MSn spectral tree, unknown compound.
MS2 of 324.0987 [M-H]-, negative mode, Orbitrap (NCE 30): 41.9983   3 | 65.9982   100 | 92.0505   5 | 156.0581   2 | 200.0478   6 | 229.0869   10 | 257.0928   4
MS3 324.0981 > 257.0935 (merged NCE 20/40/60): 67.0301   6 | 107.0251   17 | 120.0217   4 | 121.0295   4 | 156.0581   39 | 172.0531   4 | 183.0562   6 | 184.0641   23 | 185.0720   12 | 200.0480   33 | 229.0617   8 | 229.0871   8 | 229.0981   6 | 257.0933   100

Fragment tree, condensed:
C17H14N3O4- -(C3HNO)-> C14H13N2O3-
Neutral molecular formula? C17H15N3O4
Top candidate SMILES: CCOC(=O)c1ccc(-c2ccc(C=NNC(=O)CC#N)o2)cc1
